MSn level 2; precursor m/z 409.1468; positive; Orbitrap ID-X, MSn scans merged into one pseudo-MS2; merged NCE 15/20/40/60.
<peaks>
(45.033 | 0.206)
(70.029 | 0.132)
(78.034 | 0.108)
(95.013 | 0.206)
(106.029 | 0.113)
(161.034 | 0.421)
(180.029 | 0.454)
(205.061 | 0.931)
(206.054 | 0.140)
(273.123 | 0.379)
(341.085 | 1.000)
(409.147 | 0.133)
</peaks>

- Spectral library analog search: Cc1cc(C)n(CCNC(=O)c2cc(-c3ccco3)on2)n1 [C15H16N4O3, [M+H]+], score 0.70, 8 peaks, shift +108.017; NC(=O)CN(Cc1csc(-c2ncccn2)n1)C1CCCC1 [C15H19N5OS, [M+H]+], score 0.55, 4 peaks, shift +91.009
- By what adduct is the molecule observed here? [M+H]+
- Anyone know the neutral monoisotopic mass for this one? 408.1409
- Determine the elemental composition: C19H19F3N4O3
- Fragmentation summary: 341.085 C14H12F3N4O3+, 273.123 C15H17N2O3+, 206.054 C7H7F3N3O+, 205.061 C10H9N2O3+, 161.034 C8H5N2O2+
- Compound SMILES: O=C(c1cc(-c2ccco2)on1)N(CCn1ccc(C(F)(F)F)n1)C1CCCC1
